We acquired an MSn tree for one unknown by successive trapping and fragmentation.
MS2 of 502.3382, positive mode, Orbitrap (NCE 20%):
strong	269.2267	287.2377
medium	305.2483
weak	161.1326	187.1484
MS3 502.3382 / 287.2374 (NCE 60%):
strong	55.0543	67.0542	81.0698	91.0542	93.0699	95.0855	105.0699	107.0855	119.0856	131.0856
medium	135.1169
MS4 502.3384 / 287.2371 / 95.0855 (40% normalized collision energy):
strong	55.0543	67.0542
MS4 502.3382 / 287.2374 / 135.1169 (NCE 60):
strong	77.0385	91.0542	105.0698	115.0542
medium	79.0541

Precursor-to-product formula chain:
C26H48NO8+, minus C6H17NO7 gives C20H31O+, minus C13H20O gives C7H11+
C26H48NO8+, minus C6H17NO7 gives C20H31O+, minus C10H16O gives C10H15+
- Which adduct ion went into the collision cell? [M+NH4]+
- Formula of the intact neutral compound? C26H44O8
- Elucidated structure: C=C1C(OC2OC(CO)C(O)C(O)C2O)CC2C(C)(C)C(O)CCC2(C)C1CCC(C)=CCO
